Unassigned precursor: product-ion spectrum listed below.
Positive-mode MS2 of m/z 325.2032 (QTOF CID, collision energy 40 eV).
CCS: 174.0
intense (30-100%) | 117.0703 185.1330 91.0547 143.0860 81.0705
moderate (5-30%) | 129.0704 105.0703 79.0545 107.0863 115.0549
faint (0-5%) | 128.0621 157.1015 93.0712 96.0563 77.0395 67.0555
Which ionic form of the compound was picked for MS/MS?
[M+H]+
Which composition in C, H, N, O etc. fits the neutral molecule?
C19H24N4O
Give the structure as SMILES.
CC(NC(=O)C1(Cc2ccccc2)CC2CCC1C2)c1nc[nH]n1
